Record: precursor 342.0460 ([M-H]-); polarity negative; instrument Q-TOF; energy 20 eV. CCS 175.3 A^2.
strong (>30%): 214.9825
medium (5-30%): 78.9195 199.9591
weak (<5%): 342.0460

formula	C13H18BrN3O3
groups	alcohol; methoxy; urea; pyridine; aryl bromide
smiles	COc1ncc(NC(=O)NC2CC(CO)C2)c(C)c1Br
